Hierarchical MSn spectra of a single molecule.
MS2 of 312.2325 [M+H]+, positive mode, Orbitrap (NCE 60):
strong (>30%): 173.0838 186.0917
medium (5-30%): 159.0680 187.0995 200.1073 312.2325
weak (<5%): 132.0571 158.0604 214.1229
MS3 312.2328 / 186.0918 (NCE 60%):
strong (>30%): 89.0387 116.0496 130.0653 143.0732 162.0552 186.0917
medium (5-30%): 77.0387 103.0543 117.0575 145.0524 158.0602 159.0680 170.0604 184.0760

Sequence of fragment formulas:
C21H30NO+, minus C9H18 gives C12H12NO+
formula	C21H29NO
class	Quinolones and derivatives
smiles	CCCCC=CCCCCCc1cc(=O)c2ccccc2n1C
name	(Z)-1-Methyl-2-(undec-6-enyl)quinolin-4(1H)-one
reported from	Tetradium ruticarpum
